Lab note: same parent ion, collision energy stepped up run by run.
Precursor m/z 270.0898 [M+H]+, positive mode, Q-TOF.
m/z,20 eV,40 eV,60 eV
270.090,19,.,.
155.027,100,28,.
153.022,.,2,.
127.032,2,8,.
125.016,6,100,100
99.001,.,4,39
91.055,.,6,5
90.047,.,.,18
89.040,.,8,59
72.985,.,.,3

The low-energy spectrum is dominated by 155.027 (C8H8ClO+), the high-energy spectrum by 125.016 (C7H6Cl+).
- Main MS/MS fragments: 155.027 C8H8ClO+; 125.016 C7H6Cl+; 99.001 C5H4Cl+; 90.047 C7H6+; 89.040 C7H5+
- What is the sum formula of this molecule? C13H16ClNO3
- Structure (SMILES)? C(c1cc(Cl)ccc1OC)N1CCCC1C(=O)O
